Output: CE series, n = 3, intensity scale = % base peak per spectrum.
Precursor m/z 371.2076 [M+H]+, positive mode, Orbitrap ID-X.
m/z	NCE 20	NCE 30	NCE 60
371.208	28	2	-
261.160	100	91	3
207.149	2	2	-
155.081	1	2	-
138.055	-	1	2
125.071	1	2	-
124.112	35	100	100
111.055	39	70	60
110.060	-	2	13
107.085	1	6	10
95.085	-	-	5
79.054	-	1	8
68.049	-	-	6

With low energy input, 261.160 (C15H21N2O2+) is the prominent product ion; with high energy input, 124.112 (C8H14N+) is.
Which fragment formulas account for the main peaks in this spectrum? 261.160 C15H21N2O2+, 124.112 C8H14N+, 111.055 C5H7N2O+, 110.060 C6H8NO+
Assigned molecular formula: C20H26N4O3
2D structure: Cc1cnc(OCC23CCCC2CN(C(=O)Cc2c(C)noc2C)C3)nc1
